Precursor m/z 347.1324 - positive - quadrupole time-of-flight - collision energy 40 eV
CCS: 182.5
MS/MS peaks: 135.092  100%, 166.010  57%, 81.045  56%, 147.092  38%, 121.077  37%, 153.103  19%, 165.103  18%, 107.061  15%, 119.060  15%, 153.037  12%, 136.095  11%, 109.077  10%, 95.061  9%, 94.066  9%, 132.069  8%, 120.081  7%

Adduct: [M+H]+
Candidate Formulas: C17H16F2N4O2 (+2.9 ppm), C13H24F2O6S (-3.0 ppm), C13H21F3O7 (+3.4 ppm), C22H19ClN2 (+4.2 ppm), C13H27FO5S2 (-9.4 ppm); 78 CHNOPSFCl formulas within 10 ppm
Formula: C17H16F2N4O2
Precursor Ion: C17H17F2N4O2+
Fragments: 166.010 C8H2F2NO+; 165.103 C9H13N2O+; 153.103 C8H13N2O+; 147.092 C9H11N2+; 135.092 C8H11N2+; 121.077 C7H9N2+; 107.061 C6H7N2+; 81.045 C4H5N2+
Smiles: N#Cc1cc(F)c(C(=O)NCC2CCCOC2c2ccn[nH]2)c(F)c1
